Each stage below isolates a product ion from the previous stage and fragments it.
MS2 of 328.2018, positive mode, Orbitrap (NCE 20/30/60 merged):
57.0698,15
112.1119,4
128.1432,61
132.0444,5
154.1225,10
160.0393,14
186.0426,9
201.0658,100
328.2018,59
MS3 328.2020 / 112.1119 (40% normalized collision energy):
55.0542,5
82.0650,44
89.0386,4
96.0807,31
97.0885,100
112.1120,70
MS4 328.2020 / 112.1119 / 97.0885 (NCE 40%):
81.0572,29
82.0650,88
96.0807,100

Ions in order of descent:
C19H26N3O2+, minus C12H12N2O2 gives C7H14N+, minus CH3 gives C6H11N+
What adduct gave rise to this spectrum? [M+H]+
MolecularFormula: C19H25N3O2
2D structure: Cn1ccc2ccc(NC(=O)N3CCC(C(C)(C)C)C3)cc2c1=O
